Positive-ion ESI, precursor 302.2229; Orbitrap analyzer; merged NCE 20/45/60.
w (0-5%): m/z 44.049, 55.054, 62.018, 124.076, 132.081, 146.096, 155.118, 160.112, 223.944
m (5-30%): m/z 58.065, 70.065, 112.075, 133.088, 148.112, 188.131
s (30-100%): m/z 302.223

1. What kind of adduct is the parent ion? [M+H]+
2. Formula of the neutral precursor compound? C18H27N3O
3. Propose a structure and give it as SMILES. C1CN(CC2CC(=O)N(C)C2)CCN1c1cccc(C)c1C
